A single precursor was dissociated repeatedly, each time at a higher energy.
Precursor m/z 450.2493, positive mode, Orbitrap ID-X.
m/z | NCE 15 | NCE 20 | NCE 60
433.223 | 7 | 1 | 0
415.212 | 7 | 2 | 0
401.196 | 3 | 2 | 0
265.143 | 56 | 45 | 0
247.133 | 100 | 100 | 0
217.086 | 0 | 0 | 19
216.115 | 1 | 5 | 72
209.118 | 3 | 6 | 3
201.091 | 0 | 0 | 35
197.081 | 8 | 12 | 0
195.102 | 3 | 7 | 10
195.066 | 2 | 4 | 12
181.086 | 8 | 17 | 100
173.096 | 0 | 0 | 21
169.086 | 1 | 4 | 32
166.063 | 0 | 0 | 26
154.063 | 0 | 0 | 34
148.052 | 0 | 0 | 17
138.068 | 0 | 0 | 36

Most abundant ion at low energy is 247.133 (C15H19O3+); at high energy it is 181.086 (C10H13O3+).
Precursor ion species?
[M+NH4]+
What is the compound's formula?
C24H32O7
Chemical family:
Tetrahydrofuran lignans
Proper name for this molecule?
(2R,3R,4R,5R)-3,4-dimethyl-2,5-bis(3,4,5-trimethoxyphenyl)oxolane
SMILES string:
COc1c(OC)cc(C2OC(c3cc(OC)c(OC)c(OC)c3)C(C)C2C)cc1OC
Source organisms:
Virola surinamensis, Piper solmsianum, Beilschmiedia tsangii, among others
